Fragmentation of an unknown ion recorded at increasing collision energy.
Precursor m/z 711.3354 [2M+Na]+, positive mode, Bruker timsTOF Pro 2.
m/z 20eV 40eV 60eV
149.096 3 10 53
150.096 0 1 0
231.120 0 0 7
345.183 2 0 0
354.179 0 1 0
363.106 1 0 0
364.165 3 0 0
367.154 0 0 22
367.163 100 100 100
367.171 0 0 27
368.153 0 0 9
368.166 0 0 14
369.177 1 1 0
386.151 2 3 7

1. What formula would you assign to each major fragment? 367.163 C19H24N2NaO4+; 149.096 C10H13O+
2. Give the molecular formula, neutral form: C19H24N2O4
3. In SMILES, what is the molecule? COc1c(C)cc(CN(C)C(=O)C(C)NC(=O)c2ccoc2)cc1C
4. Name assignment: 2-[(furan-3-yl)formamido]-N-[(4-methoxy-3,5-dimethylphenyl)methyl]-N-methylpropanamide
